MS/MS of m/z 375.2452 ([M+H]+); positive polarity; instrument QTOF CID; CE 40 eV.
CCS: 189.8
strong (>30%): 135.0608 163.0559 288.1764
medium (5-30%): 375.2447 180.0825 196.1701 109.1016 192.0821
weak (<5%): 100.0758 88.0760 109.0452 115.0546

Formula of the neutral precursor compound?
C22H31FN2O2
Structure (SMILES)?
O=C(NCC1(CN2CCOCC2)CCCCC1)C1(c2cccc(F)c2)CC1
